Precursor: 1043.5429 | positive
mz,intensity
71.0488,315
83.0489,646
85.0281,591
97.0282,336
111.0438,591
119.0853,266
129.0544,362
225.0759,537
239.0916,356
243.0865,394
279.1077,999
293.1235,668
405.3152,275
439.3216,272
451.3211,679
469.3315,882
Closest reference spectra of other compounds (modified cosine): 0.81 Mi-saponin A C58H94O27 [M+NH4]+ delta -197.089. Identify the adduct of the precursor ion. [M+H-H2O]+. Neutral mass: 1060.5454. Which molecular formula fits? C52H84O22. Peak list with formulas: 469.3315 C30H45O4+, 451.3211 C30H43O3+, 293.1235 C12H21O8+, 279.1077 C11H19O8+, 243.0865 C11H15O6+, 111.0438 C6H7O2+, 85.0281 C4H5O2+, 83.0489 C5H7O+. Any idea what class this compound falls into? Prenol lipids / Triterpenoids. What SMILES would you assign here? CC1OC(OC2C(O)COC(OC3C(C)OC(OC4C(OC(=O)C56CCC(C)(C)CC5C5=CCC7C8(C)CC(O)C(O)C(C)(CO)C8C(O)CC7(C)C5(C)CC6)OCC(O)C4O)C(O)C3O)C2O)C(O)C(O)C1O. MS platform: Orbitrap ID-X. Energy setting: merged NCE 15/20/60.
